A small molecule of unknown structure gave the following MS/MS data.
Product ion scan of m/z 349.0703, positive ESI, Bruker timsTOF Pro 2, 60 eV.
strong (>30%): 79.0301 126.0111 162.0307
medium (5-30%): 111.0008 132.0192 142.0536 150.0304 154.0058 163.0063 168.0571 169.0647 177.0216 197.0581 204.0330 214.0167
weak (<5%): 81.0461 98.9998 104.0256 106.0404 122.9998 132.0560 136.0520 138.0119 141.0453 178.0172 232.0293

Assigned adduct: [M+H]+. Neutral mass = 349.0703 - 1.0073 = 348.0630 Da.
Taking C15H13ClN4O4 from the 123 candidates at 10 ppm (+1.4 ppm error, RDBE 11).
Formulas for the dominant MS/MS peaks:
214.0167 C11H5ClN3+, loss of C4H9NO4
204.0330 C10H7ClN3+, loss of C5H7NO4
154.0058 C7H5ClNO+, loss of C8H9N3O3
150.0304 C6H4N3O2+, loss of C9H10ClNO2
132.0192 C6H2N3O+, loss of C9H12ClNO3
126.0111 C6H5ClN+, loss of C9H9N3O4
111.0008 C6H4Cl+, loss of C9H10N4O4
Candidate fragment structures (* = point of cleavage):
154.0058 *C(=O)Nc1ccc(Cl)cc1
132.0192 *CNC(=O)c1nccnc1*
126.0111 *Nc1ccc(Cl)cc1
111.0008 *c1ccc(Cl)cc1
What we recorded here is 3-({3-[(4-chlorophenyl)carbamoyl]pyrazin-2-yl}formamido)propanoic acid, with formula C15H13ClN4O4 and SMILES O=C(O)CCNC(=O)c1nccnc1C(=O)Nc1ccc(Cl)cc1.
